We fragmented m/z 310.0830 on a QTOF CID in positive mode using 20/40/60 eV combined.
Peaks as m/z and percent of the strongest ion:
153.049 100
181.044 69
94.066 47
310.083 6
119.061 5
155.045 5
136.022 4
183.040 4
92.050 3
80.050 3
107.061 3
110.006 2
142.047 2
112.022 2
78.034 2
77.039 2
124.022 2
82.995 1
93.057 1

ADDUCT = [M+H]+
FORMULA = C14H13F2N3OS
SMILES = Cc1cc(C)nc(SCC(=O)Nc2ccc(F)c(F)c2)n1
